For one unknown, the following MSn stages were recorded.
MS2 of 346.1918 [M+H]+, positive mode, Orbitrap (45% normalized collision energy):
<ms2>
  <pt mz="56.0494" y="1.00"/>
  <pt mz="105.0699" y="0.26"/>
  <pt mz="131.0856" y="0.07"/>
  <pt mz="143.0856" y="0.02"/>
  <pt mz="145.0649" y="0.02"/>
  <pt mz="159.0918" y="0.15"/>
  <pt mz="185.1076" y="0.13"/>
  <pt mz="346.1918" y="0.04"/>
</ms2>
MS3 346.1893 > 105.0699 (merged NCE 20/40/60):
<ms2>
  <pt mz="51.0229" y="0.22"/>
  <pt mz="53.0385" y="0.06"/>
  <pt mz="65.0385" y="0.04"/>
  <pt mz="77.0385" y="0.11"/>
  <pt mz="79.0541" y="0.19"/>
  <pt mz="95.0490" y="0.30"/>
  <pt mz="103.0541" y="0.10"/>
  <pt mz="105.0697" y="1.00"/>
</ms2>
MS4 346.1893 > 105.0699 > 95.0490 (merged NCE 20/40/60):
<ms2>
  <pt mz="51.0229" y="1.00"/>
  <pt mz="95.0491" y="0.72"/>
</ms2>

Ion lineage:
C22H24N3O+ -(C14H15N3O)-> C8H9+
Based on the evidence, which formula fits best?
C22H23N3O
Tentative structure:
Cc1cccc(CC(=O)N2CC(n3c(C4CC4)nc4ccccc43)C2)c1
